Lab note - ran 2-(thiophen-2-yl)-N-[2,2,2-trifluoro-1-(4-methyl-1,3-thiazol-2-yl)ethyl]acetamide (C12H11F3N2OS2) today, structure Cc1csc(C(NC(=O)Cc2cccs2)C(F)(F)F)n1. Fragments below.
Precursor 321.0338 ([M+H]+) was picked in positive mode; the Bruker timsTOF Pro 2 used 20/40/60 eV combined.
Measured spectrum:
- 30-100%: 97.0111; 180.0099; 197.0364
- 5-30%: 136.0376; 177.0303; 301.0277; 321.0341
- 0-5%: 261.0151
CCS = 161.2
